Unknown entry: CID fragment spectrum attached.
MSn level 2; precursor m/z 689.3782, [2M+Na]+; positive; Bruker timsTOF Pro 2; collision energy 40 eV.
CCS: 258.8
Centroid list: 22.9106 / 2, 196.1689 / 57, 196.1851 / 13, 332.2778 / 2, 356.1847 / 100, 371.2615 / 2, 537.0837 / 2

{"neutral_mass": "333.1940", "precursor_ion": "C38H54N2NaO8+", "fragments": "196.1689 C12H22NO+", "formula": "C19H27NO4", "rdbe": "7", "groups": "carboxylic acid; tertiary amine; benzene ring; morpholine", "smiles": "C(CN1CC(C)OC2(CCCCC2)C1)Oc1ccccc1C(=O)O"}
